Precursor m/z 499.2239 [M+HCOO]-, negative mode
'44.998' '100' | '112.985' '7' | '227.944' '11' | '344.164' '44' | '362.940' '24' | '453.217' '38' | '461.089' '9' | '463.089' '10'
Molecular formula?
C29H30N2O3
PRECURSOR_FORMULA:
C30H31N2O5-
What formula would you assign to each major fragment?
453.217 C29H29N2O3-; 344.164 C23H22NO2-
Compound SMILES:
Cc1ccc(C(NC(=O)Cc2ccc(OCc3c(C)noc3C)cc2)c2ccccc2)c(C)c1
Instrument:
Orbitrap ID-X
Energy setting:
NCE 20
